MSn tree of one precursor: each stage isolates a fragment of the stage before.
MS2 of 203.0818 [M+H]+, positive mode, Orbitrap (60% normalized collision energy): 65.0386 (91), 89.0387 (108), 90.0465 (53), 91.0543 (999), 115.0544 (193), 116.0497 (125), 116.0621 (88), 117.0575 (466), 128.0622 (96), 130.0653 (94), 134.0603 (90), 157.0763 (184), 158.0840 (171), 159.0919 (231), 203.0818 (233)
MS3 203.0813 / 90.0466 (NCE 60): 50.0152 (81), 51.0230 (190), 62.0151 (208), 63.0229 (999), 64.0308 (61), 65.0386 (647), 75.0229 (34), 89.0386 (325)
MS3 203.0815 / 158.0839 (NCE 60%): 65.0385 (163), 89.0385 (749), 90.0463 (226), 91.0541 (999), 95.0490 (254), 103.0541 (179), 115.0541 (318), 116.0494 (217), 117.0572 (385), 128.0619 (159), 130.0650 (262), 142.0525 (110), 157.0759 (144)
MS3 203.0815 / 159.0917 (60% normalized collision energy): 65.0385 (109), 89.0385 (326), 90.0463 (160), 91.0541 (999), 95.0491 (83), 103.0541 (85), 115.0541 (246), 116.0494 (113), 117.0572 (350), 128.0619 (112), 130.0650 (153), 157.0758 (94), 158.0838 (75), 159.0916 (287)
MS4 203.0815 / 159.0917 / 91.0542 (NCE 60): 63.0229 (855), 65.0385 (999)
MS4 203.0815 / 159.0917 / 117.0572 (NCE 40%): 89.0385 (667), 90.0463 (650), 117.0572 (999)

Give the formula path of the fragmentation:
C11H11N2O2+, minus CHO2 gives C10H10N2+
C11H11N2O2+, minus CO2 gives C10H11N2+, minus C2H4N gives C8H7N+
formula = C11H10N2O2
smiles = c12ccc(C(=O)O)cc1c(C)c(C)nn2
